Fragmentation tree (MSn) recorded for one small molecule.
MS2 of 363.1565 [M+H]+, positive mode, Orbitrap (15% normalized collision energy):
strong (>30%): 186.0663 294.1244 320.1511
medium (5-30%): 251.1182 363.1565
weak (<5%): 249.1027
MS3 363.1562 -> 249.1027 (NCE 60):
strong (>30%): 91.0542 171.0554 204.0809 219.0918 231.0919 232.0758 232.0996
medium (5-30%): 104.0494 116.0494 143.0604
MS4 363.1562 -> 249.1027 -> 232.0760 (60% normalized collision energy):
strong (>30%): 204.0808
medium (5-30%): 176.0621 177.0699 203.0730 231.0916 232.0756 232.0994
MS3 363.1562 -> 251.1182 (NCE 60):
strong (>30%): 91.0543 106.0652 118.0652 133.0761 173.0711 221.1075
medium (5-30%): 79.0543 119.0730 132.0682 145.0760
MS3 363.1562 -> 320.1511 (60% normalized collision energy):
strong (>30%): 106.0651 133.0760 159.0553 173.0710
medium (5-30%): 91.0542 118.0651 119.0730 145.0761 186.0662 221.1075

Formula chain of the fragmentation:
C19H19N6O2+ -(C3H6N4O)-> C16H13N2O+ -(H3N)-> C16H10NO+
C19H19N6O2+ -(C3H4N4O)-> C16H15N2O+
C19H19N6O2+ -(CHNO)-> C18H18N5O+
formula: C19H18N6O2
smiles: NC(=O)N1CCc2cc(NC(=O)c3ccccc3Cn3cncn3)ccc21
